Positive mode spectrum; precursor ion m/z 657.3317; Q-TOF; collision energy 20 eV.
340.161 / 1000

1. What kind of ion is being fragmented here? [2M+Na]+
2. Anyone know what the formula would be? C15H22F3N3O
